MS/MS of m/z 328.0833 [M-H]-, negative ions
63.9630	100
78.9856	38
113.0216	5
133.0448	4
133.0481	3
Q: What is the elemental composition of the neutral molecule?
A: C15H17F2NO3S
Q: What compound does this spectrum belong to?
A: 2-(2,3-difluorophenyl)-N-(3-methyl-1,1-dioxo-1lambda6-thiolan-3-yl)cyclopropane-1-carboxamide
Q: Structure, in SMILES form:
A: C1C(C)(NC(=O)C2CC2c2cccc(F)c2F)CCS1(=O)=O
Q: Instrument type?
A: Bruker timsTOF Pro 2
Q: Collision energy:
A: 60 eV
Q: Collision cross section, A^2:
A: 176.6
